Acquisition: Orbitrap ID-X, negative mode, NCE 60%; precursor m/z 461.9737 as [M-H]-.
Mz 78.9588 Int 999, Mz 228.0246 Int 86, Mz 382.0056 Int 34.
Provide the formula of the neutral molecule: C15H9ClF6NO5P. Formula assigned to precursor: C15H8ClF6NO5P-. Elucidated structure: N(C(=O)c1cc(Cl)ccc1OP(=O)(O)O)c1cc(C(F)(F)F)cc(C(F)(F)F)c1.
